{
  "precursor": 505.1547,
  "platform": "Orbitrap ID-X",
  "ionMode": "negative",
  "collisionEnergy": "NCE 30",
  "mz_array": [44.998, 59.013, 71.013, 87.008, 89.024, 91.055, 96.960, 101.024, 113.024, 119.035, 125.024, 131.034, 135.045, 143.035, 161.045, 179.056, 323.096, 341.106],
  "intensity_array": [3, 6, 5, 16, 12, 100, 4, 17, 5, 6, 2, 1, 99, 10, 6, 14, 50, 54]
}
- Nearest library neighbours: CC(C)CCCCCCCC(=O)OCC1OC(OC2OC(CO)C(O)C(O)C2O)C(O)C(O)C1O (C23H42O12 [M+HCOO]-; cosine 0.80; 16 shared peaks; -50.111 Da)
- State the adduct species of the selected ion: [M+HCOO]-
- What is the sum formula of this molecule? C20H28O12
- Which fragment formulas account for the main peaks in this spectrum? 341.106 C12H21O11-, 323.096 C12H19O10-, 135.045 C8H7O2-, 101.024 C4H5O3-, 91.055 C7H7-
- RDB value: 7
- Molecular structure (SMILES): O=C(Cc1ccccc1)OCC1OC(OC2OC(CO)C(O)C(O)C2O)C(O)C(O)C1O
